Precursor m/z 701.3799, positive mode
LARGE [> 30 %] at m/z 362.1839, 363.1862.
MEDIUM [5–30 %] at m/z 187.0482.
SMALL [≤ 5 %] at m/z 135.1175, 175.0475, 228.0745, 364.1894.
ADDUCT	[2M+Na]+
NEUTRAL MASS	339.1947
FORMULA	C20H25N3O2
SMILES	COc1ccnc(C(=O)N(CCC#N)C23CC4CC(CC(C4)C2)C3)c1
INSTRUMENT	Bruker timsTOF Pro 2
COLLISION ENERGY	60 eV
CCS	272.4
